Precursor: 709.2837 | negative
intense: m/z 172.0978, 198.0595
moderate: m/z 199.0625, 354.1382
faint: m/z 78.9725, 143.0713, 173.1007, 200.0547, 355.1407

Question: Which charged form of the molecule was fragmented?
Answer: [2M-H]-
Question: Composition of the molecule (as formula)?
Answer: C17H25NO5S
Question: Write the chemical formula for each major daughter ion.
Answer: 354.1382 C17H24NO5S-, 198.0595 C9H12NO2S-, 172.0978 C8H14NO3-
Question: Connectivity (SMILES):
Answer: CCc1ccc(CS(=O)(=O)NCC(C(=O)O)C2CCOCC2)cc1
Question: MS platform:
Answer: Bruker timsTOF Pro 2
Question: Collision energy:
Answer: 60 eV
Question: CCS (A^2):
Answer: 255.4
